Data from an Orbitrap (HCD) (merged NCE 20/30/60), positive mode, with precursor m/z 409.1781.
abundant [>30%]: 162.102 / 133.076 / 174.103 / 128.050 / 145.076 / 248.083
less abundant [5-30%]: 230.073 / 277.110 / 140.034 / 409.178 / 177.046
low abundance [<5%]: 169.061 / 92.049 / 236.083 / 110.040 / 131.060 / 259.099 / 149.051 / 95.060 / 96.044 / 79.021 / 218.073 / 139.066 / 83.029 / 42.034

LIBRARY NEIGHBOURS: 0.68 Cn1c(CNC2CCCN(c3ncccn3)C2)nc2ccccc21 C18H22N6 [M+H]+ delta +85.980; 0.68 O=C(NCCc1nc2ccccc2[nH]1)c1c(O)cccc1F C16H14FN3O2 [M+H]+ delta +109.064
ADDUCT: [M+H]+
NEUTRAL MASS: 408.1710
FORMULA: C21H21FN6O2
PRECURSOR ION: C21H22FN6O2+
SMILES: O=C(NCc1ncccc1F)c1coc(CCNCCc2nc3ccccc3[nH]2)n1
